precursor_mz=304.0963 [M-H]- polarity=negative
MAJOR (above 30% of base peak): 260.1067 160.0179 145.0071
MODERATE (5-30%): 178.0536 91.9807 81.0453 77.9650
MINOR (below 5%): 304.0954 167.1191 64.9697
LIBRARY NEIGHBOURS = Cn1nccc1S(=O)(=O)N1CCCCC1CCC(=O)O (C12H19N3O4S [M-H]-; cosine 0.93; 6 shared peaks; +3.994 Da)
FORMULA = C11H19N3O5S
FRAGMENTS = 260.1067 C10H18N3O3S-, 160.0179 C4H6N3O2S-, 145.0071 C4H5N2O2S-
SMILES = CC(C)C(C)(O)CNS(=O)(=O)c1cnn(CC(=O)O)c1
INSTRUMENT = Orbitrap ID-X
COLLISION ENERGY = NCE 30
